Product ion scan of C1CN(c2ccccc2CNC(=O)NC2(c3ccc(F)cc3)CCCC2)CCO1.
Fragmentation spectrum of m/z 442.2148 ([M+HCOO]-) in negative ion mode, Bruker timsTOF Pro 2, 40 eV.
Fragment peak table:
{82.0667, 26}  {95.0307, 17}  {120.0458, 22}
{122.0595, 100}  {204.0812, 15}  {217.0981, 14}
{396.2070, 42}  {396.2280, 9}
Ion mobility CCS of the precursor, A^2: 206.1
